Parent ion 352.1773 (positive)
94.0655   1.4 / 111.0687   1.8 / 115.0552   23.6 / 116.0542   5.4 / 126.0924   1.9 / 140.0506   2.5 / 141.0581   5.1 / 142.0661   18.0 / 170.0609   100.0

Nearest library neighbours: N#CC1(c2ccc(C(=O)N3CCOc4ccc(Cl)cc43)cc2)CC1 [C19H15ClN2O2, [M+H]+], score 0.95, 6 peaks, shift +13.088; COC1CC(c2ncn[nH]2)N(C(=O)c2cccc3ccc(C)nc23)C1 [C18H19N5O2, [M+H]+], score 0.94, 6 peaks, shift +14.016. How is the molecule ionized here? [M+H]+. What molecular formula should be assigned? C19H21N5O2. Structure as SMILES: COC1CN(C(=O)c2ccc(C3(C#N)CC3)cc2)CC1c1cn(C)nn1. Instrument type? Bruker timsTOF Pro 2. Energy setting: 40 eV. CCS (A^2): 192.0.
